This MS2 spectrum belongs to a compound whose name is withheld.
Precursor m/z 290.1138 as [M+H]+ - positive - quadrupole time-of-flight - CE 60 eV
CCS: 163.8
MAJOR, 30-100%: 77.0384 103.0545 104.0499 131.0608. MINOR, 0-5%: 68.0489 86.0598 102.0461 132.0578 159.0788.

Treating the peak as [M+H]+ leaves a neutral of 290.1138 - 1.0073 = 289.1065 Da.
Mass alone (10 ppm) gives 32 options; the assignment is C14H15N3O4, error +0.9 ppm, RDBE 9.
Fragment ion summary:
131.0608 C8H7N2+, loss of C6H9NO4
86.0598 C4H8NO+, loss of C10H8N2O3
77.0384 C6H5+, loss of C8H11N3O4; phenyl
Fragment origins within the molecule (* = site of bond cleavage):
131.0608 *Cn1ncc2ccccc21
86.0598 *C1COCCN1*
So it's O=C(O)C1COCCN1C(=O)Cn1ncc2ccccc21, which fits C14H15N3O4.
Note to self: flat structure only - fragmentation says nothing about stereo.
